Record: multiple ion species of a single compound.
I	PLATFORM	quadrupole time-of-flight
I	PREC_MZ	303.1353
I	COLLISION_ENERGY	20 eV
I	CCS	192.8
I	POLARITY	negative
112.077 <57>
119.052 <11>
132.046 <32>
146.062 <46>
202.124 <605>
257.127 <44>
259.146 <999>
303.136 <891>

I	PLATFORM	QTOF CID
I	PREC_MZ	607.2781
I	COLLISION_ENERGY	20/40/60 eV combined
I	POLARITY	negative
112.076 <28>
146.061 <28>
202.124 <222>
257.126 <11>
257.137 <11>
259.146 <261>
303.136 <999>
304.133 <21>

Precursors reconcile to 304.1426 from 303.1353 as [M-H]-; 304.1427 from 607.2781 as [2M-H]-.
{"formula": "C16H20N2O4", "fragments": "from the [2M-H]- precursor, 303.136 C16H19N2O4-, 259.146 C15H19N2O2-, 202.124 C13H16NO-", "name": "2-({4-[(cyclopentylformamido)methyl]phenyl}formamido)acetic acid", "smiles": "c1cc(CNC(=O)C2CCCC2)ccc1C(=O)NCC(=O)O"}
